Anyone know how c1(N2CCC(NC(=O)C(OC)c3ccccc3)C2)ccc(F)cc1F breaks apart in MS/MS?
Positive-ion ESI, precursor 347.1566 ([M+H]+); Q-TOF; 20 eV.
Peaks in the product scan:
Tall [above 30% of base peak]: 197.0890,315.1311,347.1573. Medium [5-30%]: 121.0654,174.0917,180.0624,181.0692,186.0920.
CCS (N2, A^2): 179.8
